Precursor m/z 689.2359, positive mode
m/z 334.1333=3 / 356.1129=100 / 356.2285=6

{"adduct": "[2M+Na]+", "neutral_mass": "333.1244", "formula": "C17H20ClN3O2", "precursor_ion": "C34H40Cl2N6NaO4+", "rdbe": "9", "instrument": "Bruker timsTOF Pro 2", "collision_energy": "40 eV", "ccs": "253.0"}
